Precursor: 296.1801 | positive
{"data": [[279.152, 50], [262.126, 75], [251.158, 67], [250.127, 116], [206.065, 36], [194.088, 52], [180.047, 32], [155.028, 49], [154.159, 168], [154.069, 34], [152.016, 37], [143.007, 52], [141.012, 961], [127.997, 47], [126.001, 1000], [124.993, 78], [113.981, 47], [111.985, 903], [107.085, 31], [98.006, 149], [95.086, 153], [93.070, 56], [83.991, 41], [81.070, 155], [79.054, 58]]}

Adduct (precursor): [M+H]+. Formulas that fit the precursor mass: C12H26FN3O2S (-0.5 ppm), C15H25N3OS (+3.4 ppm), C12H23F2N3O3 (+7.0 ppm), C12H29N3OS2 (-8.1 ppm); 16 CHNOPSFCl formulas within 10 ppm. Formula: C15H25N3OS. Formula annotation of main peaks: 250.127 C14H20NOS+; 154.159 C10H20N+; 141.012 C5H5N2OS+; 126.001 C5H4NOS+; 111.985 C4H2NOS+; 98.006 C4H4NS+; 95.086 C7H11+; 81.070 C6H9+. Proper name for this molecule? 1-{4-[2-(3-methylbutyl)piperidine-1-carbonyl]-1,3-thiazol-2-yl}methanamine. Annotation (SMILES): CC(C)CCC1CCCCN1C(=O)c1csc(CN)n1. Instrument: Bruker timsTOF Pro 2. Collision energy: 40 eV. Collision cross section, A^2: 173.8.
